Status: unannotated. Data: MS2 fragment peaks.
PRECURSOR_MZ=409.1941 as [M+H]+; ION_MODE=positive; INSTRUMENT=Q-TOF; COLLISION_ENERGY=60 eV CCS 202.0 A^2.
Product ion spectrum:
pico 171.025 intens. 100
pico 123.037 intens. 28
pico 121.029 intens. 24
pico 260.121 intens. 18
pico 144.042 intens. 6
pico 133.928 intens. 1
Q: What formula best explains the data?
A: C21H26F2N2O4
Q: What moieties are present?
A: amide; benzene ring; pyrrolidine
Q: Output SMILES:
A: O=C(C1CCCN1C(=O)c1ccccc1OC(F)F)N1CC(C2CCOCC2)C1
